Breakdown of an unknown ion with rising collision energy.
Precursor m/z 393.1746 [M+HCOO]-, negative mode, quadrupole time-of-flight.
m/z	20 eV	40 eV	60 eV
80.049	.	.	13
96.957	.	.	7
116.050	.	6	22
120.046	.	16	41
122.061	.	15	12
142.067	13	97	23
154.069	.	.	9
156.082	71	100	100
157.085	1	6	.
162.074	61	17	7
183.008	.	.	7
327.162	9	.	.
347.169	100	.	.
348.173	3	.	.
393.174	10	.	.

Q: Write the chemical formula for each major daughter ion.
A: 347.169 C18H21F2N4O-; 162.074 C7H10F2NO-; 142.067 C7H9FNO-; 122.061 C7H8NO-; 120.046 C7H6NO-; 80.049 C5H6N-
Q: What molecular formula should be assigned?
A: C18H22F2N4O
Q: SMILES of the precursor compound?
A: C1(C(=O)NC(C)(C)c2cn(-c3ccccc3)nn2)CCCC(F)(F)C1
